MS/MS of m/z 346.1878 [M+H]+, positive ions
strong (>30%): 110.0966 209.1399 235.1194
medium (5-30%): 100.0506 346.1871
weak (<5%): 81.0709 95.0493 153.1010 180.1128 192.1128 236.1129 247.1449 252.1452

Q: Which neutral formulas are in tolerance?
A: C17H23N5O3 (+1.3 ppm), C12H24ClN9O (+3.7 ppm), C13H29ClFN3O4 (-7.4 ppm); 37 CHNOPSFCl formulas within 10 ppm
Q: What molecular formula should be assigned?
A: C17H23N5O3
Q: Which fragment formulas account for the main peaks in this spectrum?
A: 252.1452 C11H18N5O2+; 235.1194 C11H15N4O2+; 209.1399 C10H17N4O+; 192.1128 C10H14N3O+; 110.0966 C7H12N+; 100.0506 C3H6N3O+
Q: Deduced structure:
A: C1(C2CC2)CCN(C(=O)NCCc2ccco2)C1c1n[nH]c(=O)n1C
Q: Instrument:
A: Bruker timsTOF Pro 2
Q: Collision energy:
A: 20 eV
Q: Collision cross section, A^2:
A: 179.3
